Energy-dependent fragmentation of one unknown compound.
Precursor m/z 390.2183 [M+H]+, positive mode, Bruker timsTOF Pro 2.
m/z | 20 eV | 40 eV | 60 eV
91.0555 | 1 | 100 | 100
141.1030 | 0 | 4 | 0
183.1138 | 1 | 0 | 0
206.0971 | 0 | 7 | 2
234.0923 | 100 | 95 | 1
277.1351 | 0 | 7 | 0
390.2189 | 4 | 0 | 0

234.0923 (C16H12NO+) rules the low-energy spectrum, and 91.0555 (C7H7+) rules the high-energy one.
FRAGMENTS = 234.0923 C16H12NO+, 91.0555 C7H7+
FORMULA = C24H27N3O2
SMILES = CC(=O)N1CCN(C(=O)c2cn(Cc3ccccc3)c3ccccc23)C(C)(C)C1
